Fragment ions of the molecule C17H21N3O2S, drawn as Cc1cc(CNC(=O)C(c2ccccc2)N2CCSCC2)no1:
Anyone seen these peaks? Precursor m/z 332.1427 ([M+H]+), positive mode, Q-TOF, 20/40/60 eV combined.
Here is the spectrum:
Tall (> 30 %): [192.0852 [C11H14NS+],332.1434 [C17H22N3O2S+]]
Medium (5–30 %): [164.0536 [C9H10NS+],229.0982 [C13H13N2O2+],136.0224,91.0548 [C7H7+],201.1031 [C12H13N2O+],187.0877 [C11H11N2O+],144.0813 [C10H10N+],118.0657 [C8H8N+]]
Short (≤ 5 %): [106.0661 [C7H8N+],143.0739 [C10H9N+],104.0516 [C4H10NS+],115.0549 [C9H7+]]
